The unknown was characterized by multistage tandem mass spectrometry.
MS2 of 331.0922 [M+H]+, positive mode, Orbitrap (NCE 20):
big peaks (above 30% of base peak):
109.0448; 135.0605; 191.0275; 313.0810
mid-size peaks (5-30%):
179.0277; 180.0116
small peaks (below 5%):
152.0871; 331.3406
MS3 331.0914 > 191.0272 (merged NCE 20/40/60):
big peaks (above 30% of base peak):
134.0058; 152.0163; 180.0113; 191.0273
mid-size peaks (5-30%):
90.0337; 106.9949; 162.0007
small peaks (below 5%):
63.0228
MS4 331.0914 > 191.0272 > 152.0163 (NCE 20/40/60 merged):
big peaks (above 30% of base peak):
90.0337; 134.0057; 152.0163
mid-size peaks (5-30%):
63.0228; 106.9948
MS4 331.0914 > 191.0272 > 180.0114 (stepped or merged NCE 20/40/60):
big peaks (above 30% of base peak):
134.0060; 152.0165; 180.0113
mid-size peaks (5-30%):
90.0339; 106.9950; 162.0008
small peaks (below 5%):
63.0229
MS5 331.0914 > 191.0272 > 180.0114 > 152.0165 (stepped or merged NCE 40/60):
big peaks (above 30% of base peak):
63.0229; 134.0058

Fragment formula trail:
C17H16FN2O2S+ -(C8H9FO)-> C9H7N2OS+ -(C2HN)-> C7H6NOS+
- Based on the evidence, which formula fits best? C17H15FN2O2S
- Annotation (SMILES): O=C(NCC(CO)c1ccc(F)cc1)c1nsc2ccccc12
